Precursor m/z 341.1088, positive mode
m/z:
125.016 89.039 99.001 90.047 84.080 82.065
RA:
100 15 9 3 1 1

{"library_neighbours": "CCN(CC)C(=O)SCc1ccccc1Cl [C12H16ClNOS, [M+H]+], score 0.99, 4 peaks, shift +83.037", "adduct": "[M+H]+", "formula": "C16H21ClN2O2S", "fragments": "125.016 C7H6Cl+, 90.047 C7H6+, 89.039 C7H5+", "diagnostic_ions": "125.016 = chlorobenzyl", "rdbe": "7", "smiles": "CC(=O)N1CCC(CNC(=O)CSCc2ccc(Cl)cc2)C1", "instrument": "Bruker timsTOF Pro 2", "collision_energy": "60 eV", "ccs": "170.5"}
